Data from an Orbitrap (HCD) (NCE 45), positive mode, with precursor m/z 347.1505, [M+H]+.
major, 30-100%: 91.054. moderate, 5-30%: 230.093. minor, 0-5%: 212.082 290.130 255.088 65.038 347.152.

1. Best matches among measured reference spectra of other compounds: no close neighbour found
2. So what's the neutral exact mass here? 346.1430
3. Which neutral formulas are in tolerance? C20H18N4O2 (+0.7 ppm), C12H22N6O4S (+2.6 ppm), C11H27ClN4O4S (-2.7 ppm), C15H19ClN8 (+3.2 ppm), C14H28F2O3S2 (-4.5 ppm); 37 CHNOPSFCl formulas within 5 ppm
4. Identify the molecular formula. C20H18N4O2
5. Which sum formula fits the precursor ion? C20H19N4O2+
6. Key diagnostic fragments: 91.054 = benzyl/tropylium
7. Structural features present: benzene ring; imidazole; pyrimidine
8. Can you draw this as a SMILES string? Cn1c(=O)c2c(nc(-c3ccccc3)n2C)n(Cc2ccccc2)c1=O
